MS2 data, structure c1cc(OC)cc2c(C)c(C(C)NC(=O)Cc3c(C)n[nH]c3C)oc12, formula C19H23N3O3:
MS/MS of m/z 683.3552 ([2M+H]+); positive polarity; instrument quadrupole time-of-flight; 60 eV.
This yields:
342.1829 (560, C19H24N3O3+), 189.0919 (999, C12H13O2+), 180.1142 (23, C9H14N3O+), 154.0981 (215, C7H12N3O+), 137.0721 (103, C7H9N2O+), 109.0767 (167, C6H9N2+)
